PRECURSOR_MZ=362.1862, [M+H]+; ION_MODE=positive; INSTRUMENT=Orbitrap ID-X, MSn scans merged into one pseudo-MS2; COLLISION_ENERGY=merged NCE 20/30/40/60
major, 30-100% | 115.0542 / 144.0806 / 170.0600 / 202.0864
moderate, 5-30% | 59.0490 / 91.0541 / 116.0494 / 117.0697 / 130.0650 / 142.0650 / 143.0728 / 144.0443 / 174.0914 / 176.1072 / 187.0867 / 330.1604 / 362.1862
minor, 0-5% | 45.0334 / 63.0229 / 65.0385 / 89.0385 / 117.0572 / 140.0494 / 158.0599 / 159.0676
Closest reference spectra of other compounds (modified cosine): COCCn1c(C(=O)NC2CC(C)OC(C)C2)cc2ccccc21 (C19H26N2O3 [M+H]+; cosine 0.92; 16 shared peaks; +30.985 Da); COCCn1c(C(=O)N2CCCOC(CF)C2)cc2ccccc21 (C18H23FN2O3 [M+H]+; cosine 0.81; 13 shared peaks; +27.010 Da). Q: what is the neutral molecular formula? C22H23N3O2. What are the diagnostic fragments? 130.0650 = indolylmethyl (quinolinium). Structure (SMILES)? COCCn1c(C(=O)NCCc2c[nH]c3ccccc23)cc2ccccc21. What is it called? N-[2-(1H-indol-3-yl)ethyl]-1-(2-methoxyethyl)-1H-indole-2-carboxamide.
